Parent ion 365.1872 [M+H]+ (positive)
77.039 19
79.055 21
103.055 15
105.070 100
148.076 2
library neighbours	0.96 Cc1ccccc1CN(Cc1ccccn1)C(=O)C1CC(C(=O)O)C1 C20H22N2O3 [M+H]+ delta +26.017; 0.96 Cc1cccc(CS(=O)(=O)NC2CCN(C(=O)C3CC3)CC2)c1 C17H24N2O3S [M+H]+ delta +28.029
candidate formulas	C13H26FN6O3P (+3.1 ppm), C22H24N2O3 (+3.4 ppm), C14H29ClN6OS (-3.5 ppm), C17H24F4N2O2 (+7.0 ppm), C15H21FN8O2 (+7.6 ppm); 58 CHNOPSFCl formulas within 10 ppm
formula	C22H24N2O3
smiles	Cc1ccc(CN2C(=O)CCC2C(=O)N2CCc3cc(O)ccc3C2)cc1
instrument	Bruker timsTOF Pro 2
collision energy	60 eV
ccs	190.4
